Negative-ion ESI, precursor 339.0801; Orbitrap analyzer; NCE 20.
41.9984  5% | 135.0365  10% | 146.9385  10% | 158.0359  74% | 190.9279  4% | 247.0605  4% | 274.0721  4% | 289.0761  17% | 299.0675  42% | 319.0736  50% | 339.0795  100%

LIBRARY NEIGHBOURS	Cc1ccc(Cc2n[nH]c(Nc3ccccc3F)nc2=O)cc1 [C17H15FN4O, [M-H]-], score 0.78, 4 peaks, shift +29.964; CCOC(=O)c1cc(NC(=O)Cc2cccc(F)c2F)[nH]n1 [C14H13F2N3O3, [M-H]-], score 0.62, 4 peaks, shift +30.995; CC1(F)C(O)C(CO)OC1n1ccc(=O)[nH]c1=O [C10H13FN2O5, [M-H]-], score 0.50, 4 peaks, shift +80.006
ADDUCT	[M-H]-
CANDIDATE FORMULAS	C8H20ClF2N4O4P (-1.5 ppm), C16H10F2N6O (-3.1 ppm), C10H15ClF2N6O3 (+3.4 ppm), C11H22ClN4O2PS (-4.7 ppm); 51 CHNOPSFCl formulas within 5 ppm
FORMULA	C16H10F2N6O
FRAGMENTS	319.0736 C16H8FN6O-, 299.0675 C16H7N6O-
NEUTRAL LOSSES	FH (hydrogen fluoride) to 319.0736
GROUPS	aniline nitrogen; benzene ring; aryl fluoride
SMILES	Fc1ccccc1Nc1nc2nonc2nc1Nc1ccccc1F
